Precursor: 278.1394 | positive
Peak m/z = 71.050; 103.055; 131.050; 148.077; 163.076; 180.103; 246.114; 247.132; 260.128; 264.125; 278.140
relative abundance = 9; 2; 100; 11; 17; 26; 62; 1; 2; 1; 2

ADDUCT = [M+H]+
CANDIDATE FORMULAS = C16H15N5 (-2.2 ppm), C15H19NO4 (+2.6 ppm), C13H24FNS2 (-4.7 ppm), C10H20ClN5O2 (+5.7 ppm); 16 CHNOPSFCl formulas within 10 ppm
FORMULA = C15H19NO4
FRAGMENTS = 246.114 C14H16NO3+; 180.103 C10H14NO2+; 131.050 C9H7O+
SMILES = COC(=O)c1ccc(CCNC(=O)C2CCCO2)cc1
INSTRUMENT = Bruker timsTOF Pro 2
COLLISION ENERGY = 20 eV
CCS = 166.2
